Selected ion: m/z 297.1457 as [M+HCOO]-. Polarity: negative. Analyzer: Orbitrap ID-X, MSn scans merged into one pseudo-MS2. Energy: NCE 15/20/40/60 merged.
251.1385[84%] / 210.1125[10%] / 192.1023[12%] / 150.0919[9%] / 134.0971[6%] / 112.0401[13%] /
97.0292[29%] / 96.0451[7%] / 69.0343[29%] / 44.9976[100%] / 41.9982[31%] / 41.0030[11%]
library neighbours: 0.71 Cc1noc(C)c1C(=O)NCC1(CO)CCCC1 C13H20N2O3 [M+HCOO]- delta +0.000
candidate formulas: C13H20N2O3 (+0.4 ppm), C11H22F2N2S (+1.3 ppm), C8H21ClN6O (+3.8 ppm), C10H21FN2O4 (-4.1 ppm), C7H21N6O2P (+4.5 ppm)
formula: C13H20N2O3
fragments: 251.1385 C13H19N2O3-; 210.1125 C11H16NO3-; 192.1023 C11H14NO2-; 112.0401 C5H6NO2-; 97.0292 C5H5O2-; 69.0343 C4H5O-; 41.9982 CNO-; 41.0030 C2HO-
groups: amide; alcohol
smiles: Cc1noc(C)c1CC(=O)NC1(CO)CCCC1
